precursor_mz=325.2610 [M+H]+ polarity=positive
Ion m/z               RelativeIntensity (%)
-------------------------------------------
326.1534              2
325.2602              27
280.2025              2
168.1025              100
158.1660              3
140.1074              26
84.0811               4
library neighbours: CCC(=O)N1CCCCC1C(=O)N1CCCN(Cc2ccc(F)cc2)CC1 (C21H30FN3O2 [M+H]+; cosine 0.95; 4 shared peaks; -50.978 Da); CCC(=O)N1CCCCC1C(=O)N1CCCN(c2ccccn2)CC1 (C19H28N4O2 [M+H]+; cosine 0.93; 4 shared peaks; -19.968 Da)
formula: C17H32N4O2
diagnostic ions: 84.0811 = tetrahydropyridinium (piperidine type)
name: 1-(2-{4-[2-(dimethylamino)ethyl]piperazine-1-carbonyl}piperidin-1-yl)propan-1-one
smiles: CCC(=O)N1CCCCC1C(=O)N1CCN(CCN(C)C)CC1
instrument: Bruker timsTOF Pro 2
collision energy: 20 eV
ccs: 172.3
